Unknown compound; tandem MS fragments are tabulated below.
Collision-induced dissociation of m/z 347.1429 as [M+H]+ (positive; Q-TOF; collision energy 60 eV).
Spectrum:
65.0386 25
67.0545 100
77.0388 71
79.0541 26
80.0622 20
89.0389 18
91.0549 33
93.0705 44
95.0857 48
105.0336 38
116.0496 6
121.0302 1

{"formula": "C18H22N2O3S", "smiles": "C1(C(C2CC2)N(C)S(=O)(=O)c2nc(C)oc2-c2ccccc2)CC1"}
